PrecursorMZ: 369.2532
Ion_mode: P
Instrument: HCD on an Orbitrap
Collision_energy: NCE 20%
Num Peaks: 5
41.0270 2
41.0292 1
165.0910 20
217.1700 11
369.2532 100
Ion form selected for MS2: [M+H]+
Which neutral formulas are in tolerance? C15H36N4O4S (+0.5 ppm), C23H32N2O2 (-1.2 ppm), C18H35F3N2S (-3.8 ppm); 15 CHNOPSFCl formulas within 5 ppm
Deduce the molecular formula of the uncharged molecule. C23H32N2O2
Fragment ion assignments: 217.1700 C14H21N2+, 165.0910 C10H13O2+
What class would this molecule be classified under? Benzene and substituted derivatives / Phenylpropylamines
So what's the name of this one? Cutamesine
Proposed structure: COc1ccc(CCN2CCN(CCCc3ccccc3)CC2)cc1OC
